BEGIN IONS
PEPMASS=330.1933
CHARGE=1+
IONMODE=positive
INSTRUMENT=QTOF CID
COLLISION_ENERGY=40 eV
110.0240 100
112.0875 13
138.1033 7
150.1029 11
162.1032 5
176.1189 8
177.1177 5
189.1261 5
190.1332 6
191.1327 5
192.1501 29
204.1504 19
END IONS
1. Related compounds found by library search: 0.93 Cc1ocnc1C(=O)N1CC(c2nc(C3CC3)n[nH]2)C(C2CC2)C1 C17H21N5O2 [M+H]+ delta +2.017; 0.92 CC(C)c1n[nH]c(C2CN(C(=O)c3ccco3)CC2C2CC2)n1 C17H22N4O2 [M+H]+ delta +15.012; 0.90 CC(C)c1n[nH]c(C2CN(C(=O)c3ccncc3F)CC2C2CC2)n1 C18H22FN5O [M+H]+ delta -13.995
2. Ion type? [M+H]+
3. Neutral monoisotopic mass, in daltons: 329.1852
4. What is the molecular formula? C17H23N5O2
5. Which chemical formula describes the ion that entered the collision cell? C17H24N5O2+
6. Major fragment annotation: 204.1504 C12H18N3+, 192.1501 C11H18N3+, 110.0240 C5H4NO2+
7. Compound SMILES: Cc1nc(C(=O)N2CC(c3nc(C(C)C)n[nH]3)C(C3CC3)C2)co1
